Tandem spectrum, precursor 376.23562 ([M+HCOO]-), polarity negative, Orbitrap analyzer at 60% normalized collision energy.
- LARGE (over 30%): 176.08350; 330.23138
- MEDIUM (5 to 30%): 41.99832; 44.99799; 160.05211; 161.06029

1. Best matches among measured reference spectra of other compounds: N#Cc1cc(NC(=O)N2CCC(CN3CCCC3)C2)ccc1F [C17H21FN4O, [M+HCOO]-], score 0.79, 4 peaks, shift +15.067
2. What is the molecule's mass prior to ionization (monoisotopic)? 331.2372
3. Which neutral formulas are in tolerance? C18H29N5O (+0.6 ppm), C18H37NS2 (+2.0 ppm), C15H30FN5O2 (-2.8 ppm), C16H34N3O2P (-4.4 ppm); 7 CHNOPSFCl formulas within 5 ppm
4. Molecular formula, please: C18H29N5O
5. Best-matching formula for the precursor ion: C19H30N5O3-
6. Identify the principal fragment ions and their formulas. 330.23138 C18H28N5O-, 176.08350 C9H10N3O-, 41.99832 CNO-
7. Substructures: tertiary amine; urea; piperidine; pyrrolidine; pyrimidine
8. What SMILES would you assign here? CC(C)(C)c1ncc(NC(=O)N2CCCC(N3CCCC3)C2)cn1
